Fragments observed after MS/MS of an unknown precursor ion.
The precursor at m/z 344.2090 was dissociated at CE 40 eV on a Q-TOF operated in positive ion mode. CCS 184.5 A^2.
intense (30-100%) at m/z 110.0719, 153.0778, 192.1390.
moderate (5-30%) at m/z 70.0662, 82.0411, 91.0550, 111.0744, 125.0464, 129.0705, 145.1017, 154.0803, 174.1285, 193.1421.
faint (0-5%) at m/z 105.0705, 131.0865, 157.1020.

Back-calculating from [M+H]+, 344.2090 - 1.0073 yields a neutral mass of 343.2017 Da.
How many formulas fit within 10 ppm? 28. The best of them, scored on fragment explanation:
C15H26FN5O3 -0.7 ppm, 86%
C18H25N5O2 +2.6 ppm, 89%
C13H26ClN9 +5.1 ppm, 86%
Record: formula C18H25N5O2; mass accuracy +2.6 ppm; RDBE 9; chosen by fragment support.
Top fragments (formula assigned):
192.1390 C12H18NO+, loss of C6H8N4O
174.1285 C12H16N+, loss of C6H10N4O2
153.0778 C6H9N4O+, loss of C12H17NO
110.0719 C5H8N3+, loss of C13H18N2O2
91.0550 C7H7+, loss of C11H19N5O2; benzyl/tropylium
82.0411 C3H4N3+, loss of C15H22N2O2
70.0662 C4H8N+, loss of C14H18N4O2
Proposed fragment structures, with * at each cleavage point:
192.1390 *N1CCC(c2ccccc2)C(CO)C1
174.1285 *CC1CN(*)CCC1c1ccccc1
153.0778 *C(=O)NCc1ncnn1CC
110.0719 *Cc1ncnn1CC
Solution: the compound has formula C18H25N5O2 and SMILES CCn1ncnc1CNC(=O)N1CCC(c2ccccc2)C(CO)C1.
